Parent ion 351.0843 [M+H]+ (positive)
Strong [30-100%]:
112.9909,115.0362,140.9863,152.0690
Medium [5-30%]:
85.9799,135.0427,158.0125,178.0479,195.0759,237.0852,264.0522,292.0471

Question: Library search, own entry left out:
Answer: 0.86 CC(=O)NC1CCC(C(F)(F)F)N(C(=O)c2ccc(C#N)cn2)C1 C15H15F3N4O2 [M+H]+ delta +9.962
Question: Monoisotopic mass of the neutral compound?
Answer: 350.0757
Question: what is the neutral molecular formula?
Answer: C13H14ClF3N4O2
Question: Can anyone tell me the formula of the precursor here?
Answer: C13H15ClF3N4O2+
Question: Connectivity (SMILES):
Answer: CC(=O)NC1CCC(C(F)(F)F)N(C(=O)c2ncncc2Cl)C1
Question: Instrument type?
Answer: Bruker timsTOF Pro 2
Question: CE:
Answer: 40 eV
Question: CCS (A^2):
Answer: 166.3
